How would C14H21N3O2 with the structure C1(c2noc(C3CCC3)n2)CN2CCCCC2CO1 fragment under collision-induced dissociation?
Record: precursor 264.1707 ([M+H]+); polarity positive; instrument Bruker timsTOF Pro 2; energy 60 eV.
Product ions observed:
81.071 4 C6H9+
82.066 28 C5H8N+
94.066 3 C6H8N+
110.097 100 C7H12N+
112.112 10 C7H14N+
138.092 6 C8H12NO+
140.108 8 C8H14NO+
165.103 5 C9H13N2O+
Collision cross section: 168.1
